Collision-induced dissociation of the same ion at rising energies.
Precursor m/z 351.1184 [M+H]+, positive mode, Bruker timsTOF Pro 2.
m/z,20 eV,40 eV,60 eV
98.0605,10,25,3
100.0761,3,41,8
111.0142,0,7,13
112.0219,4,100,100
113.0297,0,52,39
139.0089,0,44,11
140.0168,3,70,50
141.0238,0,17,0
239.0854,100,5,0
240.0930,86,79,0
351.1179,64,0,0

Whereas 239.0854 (C11H15N2O2S+) is the most intense fragment under gentle conditions, 112.0219 (C5H6NS+) prevails under harsh ones.
Q: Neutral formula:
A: C17H19FN2O3S
Q: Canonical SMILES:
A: Cc1nc(COc2ccc(F)cc2)sc1C(=O)N1CCOC(C)C1
